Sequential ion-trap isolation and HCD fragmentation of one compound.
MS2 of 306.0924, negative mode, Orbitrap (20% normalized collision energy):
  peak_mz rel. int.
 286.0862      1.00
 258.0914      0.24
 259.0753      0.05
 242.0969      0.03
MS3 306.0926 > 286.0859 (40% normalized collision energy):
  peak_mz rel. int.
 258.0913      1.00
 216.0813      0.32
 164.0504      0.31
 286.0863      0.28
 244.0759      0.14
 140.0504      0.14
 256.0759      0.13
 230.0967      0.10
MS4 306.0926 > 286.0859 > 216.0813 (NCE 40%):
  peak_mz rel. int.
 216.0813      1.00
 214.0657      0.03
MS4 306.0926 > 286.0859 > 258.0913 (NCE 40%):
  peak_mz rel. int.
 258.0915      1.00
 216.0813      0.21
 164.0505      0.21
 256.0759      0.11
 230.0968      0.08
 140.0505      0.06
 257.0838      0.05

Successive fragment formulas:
C19H13FNO2- -(FH)-> C19H12NO2- -(C3H2O2)-> C16H10N-
C19H13FNO2- -(FH)-> C19H12NO2- -(CO)-> C18H12NO-
Which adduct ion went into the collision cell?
[M-H]-
Formula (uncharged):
C19H14FNO2
Proposed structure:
N#CCc1ccccc1C#Cc1ccc(CCC(=O)O)c(F)c1
